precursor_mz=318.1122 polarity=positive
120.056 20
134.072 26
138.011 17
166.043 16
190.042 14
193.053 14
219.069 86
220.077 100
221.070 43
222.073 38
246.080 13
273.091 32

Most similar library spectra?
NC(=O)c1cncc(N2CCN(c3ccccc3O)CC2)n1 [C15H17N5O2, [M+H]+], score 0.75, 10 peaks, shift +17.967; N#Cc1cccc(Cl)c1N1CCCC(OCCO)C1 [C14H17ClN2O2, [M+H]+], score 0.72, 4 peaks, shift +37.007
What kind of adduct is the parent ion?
[M+H]+
What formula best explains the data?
C15H16ClN5O
Which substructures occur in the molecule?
amide, aniline nitrogen, benzene ring, piperazine, aryl chloride
Tentative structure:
c1cc(Cl)ccc1N1CCN(c2cncc(C(N)=O)n2)CC1
Which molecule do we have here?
6-[4-(4-chlorophenyl)piperazin-1-yl]pyrazine-2-carboxamide
Which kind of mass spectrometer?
Bruker timsTOF Pro 2
CE:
40 eV
Collision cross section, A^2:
176.4
